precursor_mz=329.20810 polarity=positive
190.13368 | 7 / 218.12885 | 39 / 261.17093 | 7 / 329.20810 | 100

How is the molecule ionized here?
[M+H]+
Candidate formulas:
C17H24N6O (-1.0 ppm), C12H24F4N6 (+2.9 ppm), C16H28N2O5 (+3.1 ppm), C14H30F2N2O2S (+3.7 ppm), C14H25FN6O2 (-4.5 ppm); 11 CHNOPSFCl formulas within 5 ppm
Top-ranked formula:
C17H24N6O
Precursor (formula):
C17H25N6O+
Structure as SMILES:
Cc1cc(C)nc(N2CCC(C(=O)NCCn3cccn3)CC2)n1
Substance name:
1-(4,6-dimethyl-2-pyrimidinyl)-N-[2-(1H-pyrazol-1-yl)ethyl]-4-piperidinecarboxamide
Which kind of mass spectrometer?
Orbitrap ID-X
CE:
NCE 20
